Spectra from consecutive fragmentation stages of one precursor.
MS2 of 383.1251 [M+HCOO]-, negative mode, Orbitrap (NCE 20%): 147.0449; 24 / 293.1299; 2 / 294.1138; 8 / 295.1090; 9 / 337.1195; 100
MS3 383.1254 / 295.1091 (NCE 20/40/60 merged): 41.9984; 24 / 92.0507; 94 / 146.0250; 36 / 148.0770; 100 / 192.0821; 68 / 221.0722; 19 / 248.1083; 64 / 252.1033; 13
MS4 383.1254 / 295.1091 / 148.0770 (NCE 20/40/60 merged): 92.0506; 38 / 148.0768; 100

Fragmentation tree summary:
C20H19N2O6-, minus C3H4O3 gives C17H15N2O3-, minus C8H5NO2 gives C9H10NO-
Neutral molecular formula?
C19H18N2O4
Translate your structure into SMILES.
CCC(=O)Nc1ccc(NC(=O)CC2OC(=O)c3ccccc32)cc1
